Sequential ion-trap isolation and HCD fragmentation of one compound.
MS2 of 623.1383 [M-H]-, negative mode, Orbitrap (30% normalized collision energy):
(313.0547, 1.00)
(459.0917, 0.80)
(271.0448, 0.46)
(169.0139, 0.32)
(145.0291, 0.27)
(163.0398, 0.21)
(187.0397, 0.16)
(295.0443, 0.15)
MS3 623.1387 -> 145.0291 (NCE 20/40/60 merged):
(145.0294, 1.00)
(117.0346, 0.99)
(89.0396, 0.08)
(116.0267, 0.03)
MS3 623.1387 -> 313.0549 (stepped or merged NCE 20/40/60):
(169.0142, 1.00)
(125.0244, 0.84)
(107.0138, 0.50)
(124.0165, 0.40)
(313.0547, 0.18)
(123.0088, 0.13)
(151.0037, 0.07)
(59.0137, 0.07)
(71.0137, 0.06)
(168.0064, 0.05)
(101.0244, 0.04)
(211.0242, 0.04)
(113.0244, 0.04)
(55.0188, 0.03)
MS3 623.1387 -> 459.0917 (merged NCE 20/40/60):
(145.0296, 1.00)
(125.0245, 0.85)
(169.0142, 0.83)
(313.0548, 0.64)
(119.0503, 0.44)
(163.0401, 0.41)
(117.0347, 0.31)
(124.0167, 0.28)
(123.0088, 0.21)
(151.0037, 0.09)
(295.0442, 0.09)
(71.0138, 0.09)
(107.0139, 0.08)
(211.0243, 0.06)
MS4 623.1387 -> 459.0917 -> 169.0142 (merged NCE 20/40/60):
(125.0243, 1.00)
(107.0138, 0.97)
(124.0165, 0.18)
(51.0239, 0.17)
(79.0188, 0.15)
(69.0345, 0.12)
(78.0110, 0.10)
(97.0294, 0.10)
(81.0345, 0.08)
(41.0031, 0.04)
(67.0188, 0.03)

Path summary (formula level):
C31H27O14- -(C22H22O12)-> C9H5O2-
C31H27O14- -(C18H14O5)-> C13H13O9-
C31H27O14- -(C9H8O3)-> C22H19O11- -(C15H14O6)-> C7H5O5-
{"formula": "C31H28O14", "smiles": "O=C(C=Cc1ccc(O)cc1)OCC1OC(OC(=O)c2cc(O)c(O)c(O)c2)C(OC(=O)C=Cc2ccc(O)cc2)C(O)C1O"}
